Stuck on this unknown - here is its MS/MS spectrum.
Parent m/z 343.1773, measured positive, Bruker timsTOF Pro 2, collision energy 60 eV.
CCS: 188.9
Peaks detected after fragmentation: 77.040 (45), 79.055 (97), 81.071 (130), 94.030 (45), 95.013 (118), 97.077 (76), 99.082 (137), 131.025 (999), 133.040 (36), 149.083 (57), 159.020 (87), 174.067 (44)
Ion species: [M+H]+. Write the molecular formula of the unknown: C18H22N4O3. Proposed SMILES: n1c(-c2ccco2)oc(N2CCN(CC3CCOCC3)CC2)c1C#N.
